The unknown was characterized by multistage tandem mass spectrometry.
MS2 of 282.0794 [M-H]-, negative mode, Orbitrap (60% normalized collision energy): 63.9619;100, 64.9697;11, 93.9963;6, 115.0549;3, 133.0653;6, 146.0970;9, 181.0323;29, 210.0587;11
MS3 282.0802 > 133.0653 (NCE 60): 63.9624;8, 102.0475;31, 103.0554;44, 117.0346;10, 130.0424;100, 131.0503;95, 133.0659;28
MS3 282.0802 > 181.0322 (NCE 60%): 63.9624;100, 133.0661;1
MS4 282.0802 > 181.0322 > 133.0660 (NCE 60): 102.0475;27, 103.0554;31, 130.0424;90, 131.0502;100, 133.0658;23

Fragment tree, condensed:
C13H16NO4S- -(C4H7NO2)-> C9H9O2S- -(OS)-> C9H9O-
Which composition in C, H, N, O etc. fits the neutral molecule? C13H17NO4S. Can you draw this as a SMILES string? CC(C(=O)O)N(C)S(=O)(=O)c1ccc2c(c1)CCC2.
